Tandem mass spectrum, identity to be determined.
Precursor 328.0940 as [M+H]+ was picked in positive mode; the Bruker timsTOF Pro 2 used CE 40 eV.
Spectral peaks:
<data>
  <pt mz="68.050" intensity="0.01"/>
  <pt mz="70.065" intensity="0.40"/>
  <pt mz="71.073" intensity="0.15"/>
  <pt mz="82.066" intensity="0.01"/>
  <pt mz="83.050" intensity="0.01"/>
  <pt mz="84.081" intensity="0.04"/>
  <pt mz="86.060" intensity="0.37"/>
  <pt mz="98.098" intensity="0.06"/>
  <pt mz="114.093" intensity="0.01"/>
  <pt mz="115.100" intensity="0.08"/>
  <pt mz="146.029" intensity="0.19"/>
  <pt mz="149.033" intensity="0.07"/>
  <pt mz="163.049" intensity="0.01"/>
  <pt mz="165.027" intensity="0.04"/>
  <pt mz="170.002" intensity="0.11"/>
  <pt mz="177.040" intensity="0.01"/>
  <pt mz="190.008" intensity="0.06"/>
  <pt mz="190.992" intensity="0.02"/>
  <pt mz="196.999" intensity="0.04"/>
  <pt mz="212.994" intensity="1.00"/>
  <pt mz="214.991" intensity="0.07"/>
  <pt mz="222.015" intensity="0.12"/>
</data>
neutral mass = 327.0864
formula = C11H16F3N3O3S
rdbe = 4
smiles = CC1CN(S(=O)(=O)c2cn(C)nc2C(F)(F)F)CCCO1
